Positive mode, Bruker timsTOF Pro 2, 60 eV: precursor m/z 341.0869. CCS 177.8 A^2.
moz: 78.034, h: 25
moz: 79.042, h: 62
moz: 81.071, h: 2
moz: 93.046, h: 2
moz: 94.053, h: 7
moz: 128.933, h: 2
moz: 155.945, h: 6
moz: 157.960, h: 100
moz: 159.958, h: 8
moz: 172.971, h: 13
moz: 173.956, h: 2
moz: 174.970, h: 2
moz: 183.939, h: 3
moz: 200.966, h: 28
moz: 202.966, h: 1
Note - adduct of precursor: [M+H]+. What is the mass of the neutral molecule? 340.0786. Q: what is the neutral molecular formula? C15H21BrN2O2. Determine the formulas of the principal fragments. 200.966 C6H6BrN2O+, 172.971 C5H6BrN2+, 157.960 C5H5BrN+, 79.042 C5H5N+, 78.034 C5H4N+. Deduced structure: CC(CO)(NC(=O)c1ccncc1Br)C1CCCCC1.
